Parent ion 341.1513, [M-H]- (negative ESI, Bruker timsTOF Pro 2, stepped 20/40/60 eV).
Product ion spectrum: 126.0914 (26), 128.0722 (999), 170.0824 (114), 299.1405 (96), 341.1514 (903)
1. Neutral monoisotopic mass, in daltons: 342.1580
2. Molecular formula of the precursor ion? C19H21N2O4-
3. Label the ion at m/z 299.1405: C17H19N2O3-
4. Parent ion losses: C2H2O (ketene) to 299.1405
5. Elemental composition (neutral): C19H22N2O4
6. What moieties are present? carboxylic acid, amide, benzene ring
7. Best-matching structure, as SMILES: C1CCC(NC(=O)CC2c3ccccc3C=CN2C(C)=O)(C(=O)O)C1
